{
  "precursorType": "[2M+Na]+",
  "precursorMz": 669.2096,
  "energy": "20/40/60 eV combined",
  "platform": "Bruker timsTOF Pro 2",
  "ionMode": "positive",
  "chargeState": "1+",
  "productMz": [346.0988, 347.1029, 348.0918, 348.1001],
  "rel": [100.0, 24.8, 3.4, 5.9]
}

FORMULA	C18H17N3OS
FRAGMENTS	346.0988 C18H17N3NaOS+
RDBE	12
